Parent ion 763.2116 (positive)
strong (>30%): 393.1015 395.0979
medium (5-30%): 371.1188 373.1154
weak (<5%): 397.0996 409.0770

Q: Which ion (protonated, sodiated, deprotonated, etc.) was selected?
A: [2M+Na]+
Q: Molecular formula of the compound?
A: C17H23ClN2O3S
Q: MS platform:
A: Bruker timsTOF Pro 2
Q: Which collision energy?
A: 40 eV
Q: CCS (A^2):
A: 262.4
